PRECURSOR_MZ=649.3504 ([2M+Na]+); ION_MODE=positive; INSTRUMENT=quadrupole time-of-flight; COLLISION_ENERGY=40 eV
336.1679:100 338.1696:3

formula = C18H23N3O2
